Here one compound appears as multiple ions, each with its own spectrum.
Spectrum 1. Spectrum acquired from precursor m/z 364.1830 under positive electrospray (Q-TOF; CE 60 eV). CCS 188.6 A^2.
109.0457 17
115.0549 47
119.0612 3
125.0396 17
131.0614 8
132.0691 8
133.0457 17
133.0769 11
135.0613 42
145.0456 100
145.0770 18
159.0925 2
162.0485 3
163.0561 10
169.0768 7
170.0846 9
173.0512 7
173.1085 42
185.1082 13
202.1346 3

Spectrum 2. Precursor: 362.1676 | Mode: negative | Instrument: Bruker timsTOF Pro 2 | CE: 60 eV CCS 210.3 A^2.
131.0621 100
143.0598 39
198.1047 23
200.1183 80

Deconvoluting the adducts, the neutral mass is 363.1757 from 364.1830 as [M+H]+, 363.1749 from 362.1676 as [M-H]-.
Give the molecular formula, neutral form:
C22H22FN3O
What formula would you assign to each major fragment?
from the [M-H]- precursor, 200.1183 C12H14N3-, 143.0598 C9H7N2-
Output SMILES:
O=C(C1CC1c1ccc(F)cc1)N1CCCC(c2nc3ccccc3[nH]2)C1
